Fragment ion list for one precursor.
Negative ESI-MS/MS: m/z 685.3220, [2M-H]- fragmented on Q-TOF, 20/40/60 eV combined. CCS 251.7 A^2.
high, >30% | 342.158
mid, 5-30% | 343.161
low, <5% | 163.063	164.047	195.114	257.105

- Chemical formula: C17H21N5O3
- Assigned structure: O=C(NCc1nc(-c2ccco2)n[nH]1)C1CCCN(C(=O)C2CC2)C1
